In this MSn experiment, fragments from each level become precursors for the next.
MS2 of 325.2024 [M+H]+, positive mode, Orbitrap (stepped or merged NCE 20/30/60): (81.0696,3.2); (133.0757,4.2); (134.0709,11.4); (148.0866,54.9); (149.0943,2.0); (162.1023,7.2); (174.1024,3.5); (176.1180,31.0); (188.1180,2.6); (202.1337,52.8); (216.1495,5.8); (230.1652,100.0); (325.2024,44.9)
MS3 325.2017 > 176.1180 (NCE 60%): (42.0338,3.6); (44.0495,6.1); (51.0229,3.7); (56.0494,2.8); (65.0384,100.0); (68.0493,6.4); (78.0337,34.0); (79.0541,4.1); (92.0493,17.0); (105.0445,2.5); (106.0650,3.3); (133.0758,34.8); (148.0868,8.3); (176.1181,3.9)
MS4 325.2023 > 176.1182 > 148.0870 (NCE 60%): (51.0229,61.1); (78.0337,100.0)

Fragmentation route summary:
C19H25N4O+ -(C9H11NO)-> C10H14N3+ -(C2H4)-> C8H10N3+
Formula: C19H24N4O
Smiles: c1cc(OCC2CCCN(c3cc(C4CCC4)ncn3)C2)ccn1
